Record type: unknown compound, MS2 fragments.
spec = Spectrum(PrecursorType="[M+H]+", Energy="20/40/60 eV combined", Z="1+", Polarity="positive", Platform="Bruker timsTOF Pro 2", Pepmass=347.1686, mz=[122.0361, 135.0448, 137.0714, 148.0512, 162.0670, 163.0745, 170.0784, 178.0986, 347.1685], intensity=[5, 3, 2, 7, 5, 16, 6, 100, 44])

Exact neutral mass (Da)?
346.1605
Looking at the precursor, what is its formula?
C18H21F2N4O+
Propose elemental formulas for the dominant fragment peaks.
178.0986 C9H12N3O+; 170.0784 C9H10F2N+; 163.0745 C8H9N3O+; 162.0670 C8H8N3O+; 148.0512 C7H6N3O+; 122.0361 C5H4N3O+
Propose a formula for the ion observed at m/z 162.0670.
C8H8N3O+
Loss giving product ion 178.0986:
C9H9F2N
Best-fit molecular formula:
C18H20F2N4O
Rings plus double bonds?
10
What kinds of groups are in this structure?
urea; benzene ring; pyrimidine; aryl fluoride
SMILES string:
CC(C)(C)c1ncc(NC(=O)N2CCc3c(F)ccc(F)c3C2)cn1
